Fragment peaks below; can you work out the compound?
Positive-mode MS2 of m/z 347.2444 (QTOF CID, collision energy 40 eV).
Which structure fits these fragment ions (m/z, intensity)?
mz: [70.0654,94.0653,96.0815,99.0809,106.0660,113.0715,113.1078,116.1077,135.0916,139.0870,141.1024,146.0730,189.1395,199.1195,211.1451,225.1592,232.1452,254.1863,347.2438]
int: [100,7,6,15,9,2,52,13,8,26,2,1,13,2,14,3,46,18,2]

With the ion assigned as [M+H]+, the free molecule has mass 347.2444 - 1.0073 = 346.2371.
Against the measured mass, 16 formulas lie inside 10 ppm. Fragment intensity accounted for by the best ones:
C19H30N4O2 +0.7 ppm, 100%
C17H35N2O3P -4.1 ppm, 91%
C12H27FN10O +5.2 ppm, 96%
Top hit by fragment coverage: C19H30N4O2 [+0.7 ppm, RDBE 7]
The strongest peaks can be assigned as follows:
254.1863 C13H24N3O2+, loss of C6H7N
232.1452 C13H18N3O+, loss of C6H13NO
139.0870 C7H11N2O+, loss of C12H20N2O
113.1078 C6H13N2+, loss of C13H18N2O2
70.0654 C4H8N+, loss of C15H23N3O2
The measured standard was 3-[1-(oxolan-2-yl)ethyl]-1-{1-[2-(pyridin-4-yl)ethyl]piperidin-4-yl}urea (C19H30N4O2), SMILES CC(NC(=O)NC1CCN(CCc2ccncc2)CC1)C1CCCO1.
